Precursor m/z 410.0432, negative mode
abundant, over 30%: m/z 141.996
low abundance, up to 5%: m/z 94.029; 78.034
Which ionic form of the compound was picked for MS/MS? [M-H]-. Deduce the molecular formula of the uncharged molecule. C20H14FN3O2S2. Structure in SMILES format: O=S(=O)(Nc1ccccc1-c1csc(-c2ccccc2F)n1)c1cccnc1. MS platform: Orbitrap ID-X. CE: NCE 45%.
